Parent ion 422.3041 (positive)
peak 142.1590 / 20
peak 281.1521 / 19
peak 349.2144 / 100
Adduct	[M+H]+
Candidate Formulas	C26H38F3N (+2.8 ppm), C24H35N7 (+3.4 ppm), C20H41ClFN5O (-3.7 ppm), C20H40FN3O5 (+3.9 ppm), C21H39N7S (-4.6 ppm); 17 CHNOPSFCl formulas within 5 ppm
Formula	C24H35N7
Fragments	349.2144 C20H25N6+, 281.1521 C15H17N6+, 142.1590 C9H20N+
Smiles	CCN(CC)CCCC(C)Nc1nc(C)cc(Nc2ccc3nc(C)cc(N)c3c2)n1
Instrument	Orbitrap ID-X
Collision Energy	NCE 45%
